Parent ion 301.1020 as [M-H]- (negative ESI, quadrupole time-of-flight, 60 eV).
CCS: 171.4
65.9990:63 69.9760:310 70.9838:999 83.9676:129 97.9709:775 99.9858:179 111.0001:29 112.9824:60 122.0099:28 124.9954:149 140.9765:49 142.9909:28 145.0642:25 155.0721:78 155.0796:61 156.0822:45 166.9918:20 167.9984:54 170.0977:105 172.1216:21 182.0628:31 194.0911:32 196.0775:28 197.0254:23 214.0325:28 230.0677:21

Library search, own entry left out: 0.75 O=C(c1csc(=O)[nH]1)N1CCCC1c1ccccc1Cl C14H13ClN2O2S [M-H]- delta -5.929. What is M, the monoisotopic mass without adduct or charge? 302.1089. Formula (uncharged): C16H18N2O2S. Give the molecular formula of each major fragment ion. 170.0977 C12H12N-; 155.0721 C11H9N-; 112.9824 C3HN2OS-; 99.9858 C3H2NOS-; 97.9709 C3NOS-; 83.9676 C3OS-; 70.9838 C2HNS-; 69.9760 C2NS-. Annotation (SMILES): C1CCN(C(=O)c2csc(=O)[nH]2)C1c1cccc(C)c1C.
